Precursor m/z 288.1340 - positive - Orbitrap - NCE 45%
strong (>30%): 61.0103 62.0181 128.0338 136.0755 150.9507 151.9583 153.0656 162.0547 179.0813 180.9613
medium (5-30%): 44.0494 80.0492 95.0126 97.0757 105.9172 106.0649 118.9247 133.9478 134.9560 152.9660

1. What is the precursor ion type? [M+H-H2O]+
2. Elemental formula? C15H19N3O4
3. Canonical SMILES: Cc1cc(C(=O)N2CCN(CC(O)c3ccco3)CC2)no1
